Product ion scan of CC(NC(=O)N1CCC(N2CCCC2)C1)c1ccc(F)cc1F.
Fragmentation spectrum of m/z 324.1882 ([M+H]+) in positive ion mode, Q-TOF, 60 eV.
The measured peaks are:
+++ [>30%]:
70.065 [C4H8N+] 84.081 [C5H10N+] 101.039 [C8H5+] 121.045 [C8H6F+] 139.087 [C7H11N2O+] 141.051 [C8H7F2+]
++ [5-30%]:
72.081 [C4H10N+] 75.023 [C6H3+] 82.065 [C5H8N+] 85.040 [C3H5N2O+] 95.029 [C6H4F+] 96.081 [C6H10N+] 97.040 [C4H5N2O+] 113.108 [C6H13N2+] 124.112 [C8H14N+] 129.045
Ion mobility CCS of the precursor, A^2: 174.9
